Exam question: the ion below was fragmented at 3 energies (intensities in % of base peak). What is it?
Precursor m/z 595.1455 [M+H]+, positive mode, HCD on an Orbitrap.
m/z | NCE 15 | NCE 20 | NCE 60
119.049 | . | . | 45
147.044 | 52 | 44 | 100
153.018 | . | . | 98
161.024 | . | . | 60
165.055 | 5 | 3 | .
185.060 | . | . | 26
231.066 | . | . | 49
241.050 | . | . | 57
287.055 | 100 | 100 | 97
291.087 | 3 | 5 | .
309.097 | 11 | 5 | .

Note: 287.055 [C15H11O6+] is the top peak at low CE, replaced by 147.044 [C9H7O2+] once the energy is high.
formula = C30H26O13
smiles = O=C(C=Cc1ccc(O)cc1)OCC1OC(Oc2ccc3c(=O)cc(-c4ccc(O)c(O)c4)oc3c2O)C(O)C(O)C1O
